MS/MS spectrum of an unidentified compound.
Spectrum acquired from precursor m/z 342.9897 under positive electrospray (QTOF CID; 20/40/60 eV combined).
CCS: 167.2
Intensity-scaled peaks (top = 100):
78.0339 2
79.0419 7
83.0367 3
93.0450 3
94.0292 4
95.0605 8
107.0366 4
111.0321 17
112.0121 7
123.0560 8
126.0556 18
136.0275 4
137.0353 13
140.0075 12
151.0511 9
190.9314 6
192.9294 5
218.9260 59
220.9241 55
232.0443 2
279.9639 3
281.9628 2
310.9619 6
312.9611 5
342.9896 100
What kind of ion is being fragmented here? [M+H]+. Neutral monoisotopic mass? 341.9815. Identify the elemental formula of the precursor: C13H10BrF2N2O2+. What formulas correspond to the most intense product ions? 218.9260 C7H2BrF2O+; 140.0075 C7H2F2O+; 137.0353 C6H5N2O2+. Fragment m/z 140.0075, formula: C7H2F2O+. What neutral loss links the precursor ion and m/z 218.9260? C6H8N2O. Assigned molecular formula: C13H9BrF2N2O2. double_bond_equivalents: 9. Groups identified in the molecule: amide, methoxy, benzene ring, pyridine, aryl fluoride, aryl bromide. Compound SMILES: COc1ccncc1NC(=O)c1c(F)cc(Br)cc1F. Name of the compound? 4-bromo-2,6-difluoro-N-(4-methoxypyridin-3-yl)benzamide.
